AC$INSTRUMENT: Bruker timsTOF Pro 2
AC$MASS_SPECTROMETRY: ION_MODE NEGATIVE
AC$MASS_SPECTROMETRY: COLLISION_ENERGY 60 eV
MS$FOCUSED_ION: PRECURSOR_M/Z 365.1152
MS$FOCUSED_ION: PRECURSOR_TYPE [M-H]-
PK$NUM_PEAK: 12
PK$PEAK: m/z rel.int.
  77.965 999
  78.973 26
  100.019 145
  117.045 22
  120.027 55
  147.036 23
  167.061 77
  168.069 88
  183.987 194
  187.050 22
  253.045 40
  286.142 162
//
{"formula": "C15H21F3N2O3S", "groups": "aniline nitrogen, sulfonamide, benzene ring, morpholine, trifluoromethyl", "name": "4-(2,2,6,6-tetramethylmorpholin-4-yl)-2-(trifluoromethyl)benzene-1-sulfonamide", "smiles": "CC1(C)CN(c2ccc(S(N)(=O)=O)c(C(F)(F)F)c2)CC(C)(C)O1"}
